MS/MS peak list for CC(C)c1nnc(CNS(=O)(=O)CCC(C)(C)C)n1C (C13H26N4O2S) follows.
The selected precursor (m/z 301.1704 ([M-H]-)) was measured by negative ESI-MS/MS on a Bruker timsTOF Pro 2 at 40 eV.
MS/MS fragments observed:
217.0780 100
301.1689 75
149.0646 72
63.9621 61
199.0677 41
199.0613 10
200.0662 8
176.0751 8
64.9708 7
216.0692 5
216.0645 3
Ion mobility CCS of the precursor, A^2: 183.2
